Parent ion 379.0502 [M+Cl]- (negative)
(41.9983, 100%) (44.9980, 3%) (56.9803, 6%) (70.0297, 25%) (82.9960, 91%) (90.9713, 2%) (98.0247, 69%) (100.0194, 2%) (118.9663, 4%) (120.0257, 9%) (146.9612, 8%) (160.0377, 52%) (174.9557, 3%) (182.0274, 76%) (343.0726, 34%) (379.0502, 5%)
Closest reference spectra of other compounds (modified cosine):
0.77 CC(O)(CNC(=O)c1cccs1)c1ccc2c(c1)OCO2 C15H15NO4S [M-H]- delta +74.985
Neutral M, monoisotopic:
344.0806
Neutral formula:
C15H15F3N2O2S
Fragment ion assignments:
343.0726 C15H14F3N2O2S-; 182.0274 C8H8NO2S-; 160.0377 C7H5F3N-; 120.0257 C7H3FN-; 98.0247 C4H4NO2-; 82.9960 C4H3S-; 70.0297 C3H4NO-; 41.9983 CNO-
SMILES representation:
CC(O)(CNC(=O)Nc1cccc(C(F)(F)F)c1)c1cccs1
Which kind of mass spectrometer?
Orbitrap ID-X, MSn scans merged into one pseudo-MS2
CE:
merged NCE 20/30/40/60
